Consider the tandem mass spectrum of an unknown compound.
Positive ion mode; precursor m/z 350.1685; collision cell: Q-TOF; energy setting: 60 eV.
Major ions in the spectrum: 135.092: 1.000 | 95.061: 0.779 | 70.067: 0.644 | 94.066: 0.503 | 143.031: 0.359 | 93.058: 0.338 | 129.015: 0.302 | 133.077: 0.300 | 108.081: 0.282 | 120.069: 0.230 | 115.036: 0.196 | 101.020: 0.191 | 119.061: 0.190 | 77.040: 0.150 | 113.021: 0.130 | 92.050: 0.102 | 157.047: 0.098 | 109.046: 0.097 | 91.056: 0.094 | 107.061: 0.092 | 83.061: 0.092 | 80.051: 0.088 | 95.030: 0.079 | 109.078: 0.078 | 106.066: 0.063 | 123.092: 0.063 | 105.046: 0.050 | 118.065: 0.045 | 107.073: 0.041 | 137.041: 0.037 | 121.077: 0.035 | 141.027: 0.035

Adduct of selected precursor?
[M+H]+
Loss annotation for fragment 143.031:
C11H17N3O
What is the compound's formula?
C18H21F2N3O2
Ring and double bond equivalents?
9
Deduced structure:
Cn1cc(C2CCCN2C(=O)CCCOc2ccc(F)cc2F)cn1
Best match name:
4-(2,4-difluorophenoxy)-1-[2-(1-methyl-1H-pyrazol-4-yl)pyrrolidin-1-yl]butan-1-one
